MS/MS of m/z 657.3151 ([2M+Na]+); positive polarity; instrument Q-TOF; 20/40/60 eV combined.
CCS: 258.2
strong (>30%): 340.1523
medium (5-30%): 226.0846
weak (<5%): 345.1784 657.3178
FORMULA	C18H23NO4
SMILES	O=C(O)C1CCN(C(=O)C(OC2CCCC2)c2ccccc2)C1
